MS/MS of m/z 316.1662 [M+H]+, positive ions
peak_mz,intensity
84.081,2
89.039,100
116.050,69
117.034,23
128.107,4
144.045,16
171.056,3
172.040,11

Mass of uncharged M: 315.1583. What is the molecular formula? C17H21N3O3. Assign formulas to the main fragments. 172.040 C10H6NO2+; 144.045 C9H6NO+; 128.107 C7H14NO+; 116.050 C8H6N+. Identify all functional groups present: amide; tertiary amine; benzene ring; morpholine. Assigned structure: CC(CN1CCOCC1)NC(=O)c1ocnc1-c1ccccc1. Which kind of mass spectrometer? Bruker timsTOF Pro 2. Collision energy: 60 eV. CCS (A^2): 174.5.
